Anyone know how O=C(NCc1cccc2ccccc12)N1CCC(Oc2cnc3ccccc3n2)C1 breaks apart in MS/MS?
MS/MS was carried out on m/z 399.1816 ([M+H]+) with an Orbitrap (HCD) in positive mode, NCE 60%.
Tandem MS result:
mass 70.0649 | height 22 | id C4H8N+; mass 96.0441 | height 6 | id C5H6NO+; mass 141.0696 | height 100 | id C11H9+
